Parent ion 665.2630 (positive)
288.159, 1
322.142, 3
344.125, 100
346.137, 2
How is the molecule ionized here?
[2M+Na]+
Monoisotopic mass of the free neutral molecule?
321.1365
What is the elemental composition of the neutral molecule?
C20H19NO3
Instrument:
Bruker timsTOF Pro 2
Collision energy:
20/40/60 eV combined
Collision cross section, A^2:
257.3
